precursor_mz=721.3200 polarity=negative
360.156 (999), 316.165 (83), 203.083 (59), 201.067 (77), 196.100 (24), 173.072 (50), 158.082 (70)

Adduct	[2M-H]-
Formula	C18H23N3O5
Fragments	360.156 C18H22N3O5-; 316.165 C17H22N3O3-; 203.083 C11H11N2O2-; 201.067 C11H9N2O2-; 158.082 C7H12NO3-
Smiles	C1(=O)CC(C(=O)N(CC(=O)O)C2CCOCC2)CN1Cc1ccccn1
Instrument	Bruker timsTOF Pro 2
Collision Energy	stepped 20/40/60 eV
Ccs	261.1
